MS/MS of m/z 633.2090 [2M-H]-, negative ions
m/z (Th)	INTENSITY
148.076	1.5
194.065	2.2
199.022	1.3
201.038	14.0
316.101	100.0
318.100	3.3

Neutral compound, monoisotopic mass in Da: 317.1086
Which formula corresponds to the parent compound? C17H19NO3S
Compute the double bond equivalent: 9
Assigned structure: CCN(C(=O)c1cccc(C(=O)O)c1)C(C)Cc1ccsc1
Instrument: Bruker timsTOF Pro 2
Which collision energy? 40 eV
Collision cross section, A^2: 242.1
